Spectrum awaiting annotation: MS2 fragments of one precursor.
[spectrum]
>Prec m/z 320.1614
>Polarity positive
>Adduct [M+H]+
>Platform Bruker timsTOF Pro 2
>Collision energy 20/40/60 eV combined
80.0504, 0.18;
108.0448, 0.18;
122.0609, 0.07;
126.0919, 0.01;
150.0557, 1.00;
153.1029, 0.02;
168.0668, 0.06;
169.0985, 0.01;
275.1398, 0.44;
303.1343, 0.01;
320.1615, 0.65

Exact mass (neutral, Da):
319.1532
Precursor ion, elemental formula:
C16H22N3O4+
Formula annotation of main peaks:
275.1398 C15H19N2O3+; 150.0557 C8H8NO2+; 80.0504 C5H6N+
Deduce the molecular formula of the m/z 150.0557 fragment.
C8H8NO2+
Loss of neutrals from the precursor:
CH3NO (formamide (or NH3 + CO)) to 275.1398
State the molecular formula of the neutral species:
C16H21N3O4
Index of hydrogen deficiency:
8
Substructures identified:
amide, pyrrolidine
Annotated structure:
Cc1oc(C2CC2)nc1C(=O)N1CC2COCCC2(C(N)=O)C1
